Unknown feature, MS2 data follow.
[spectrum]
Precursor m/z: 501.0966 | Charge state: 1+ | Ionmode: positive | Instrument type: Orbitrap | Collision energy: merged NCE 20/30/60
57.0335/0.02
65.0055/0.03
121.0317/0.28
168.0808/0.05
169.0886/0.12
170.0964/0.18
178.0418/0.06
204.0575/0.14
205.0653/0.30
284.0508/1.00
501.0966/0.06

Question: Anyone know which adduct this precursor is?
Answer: [M+H]+
Question: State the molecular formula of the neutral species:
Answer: C21H20ClF3N4O3S
Question: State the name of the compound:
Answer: Rilematovir
Question: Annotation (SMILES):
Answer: CS(=O)(=O)CCCn1c(Cn2c(=O)n(CC(F)(F)F)c3ccncc32)cc2cc(Cl)ccc21
